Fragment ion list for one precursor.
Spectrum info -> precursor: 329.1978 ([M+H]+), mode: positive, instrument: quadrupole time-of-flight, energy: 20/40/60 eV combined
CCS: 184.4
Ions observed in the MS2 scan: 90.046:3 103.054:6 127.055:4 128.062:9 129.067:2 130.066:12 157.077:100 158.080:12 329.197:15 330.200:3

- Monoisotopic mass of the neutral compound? 328.1899
- What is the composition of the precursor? C18H25N4O2+
- Label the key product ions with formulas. 157.077 C10H9N2+, 130.066 C9H8N+, 128.062 C10H8+, 127.055 C10H7+, 103.054 C8H7+
- Assignment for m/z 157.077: C10H9N2+
- Name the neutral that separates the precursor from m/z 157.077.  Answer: C8H16N2O2
- From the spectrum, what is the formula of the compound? C18H24N4O2
- Count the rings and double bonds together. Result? 9
- Anyone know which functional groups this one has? amide; methoxy; tertiary amine; benzene ring; piperidine; pyrazole
- Candidate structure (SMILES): COCC(=O)NC1CCN(Cc2ccc(-n3cccn3)cc2)CC1
- Molecule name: 2-methoxy-N-(1-{[4-(1H-pyrazol-1-yl)phenyl]methyl}piperidin-4-yl)acetamide
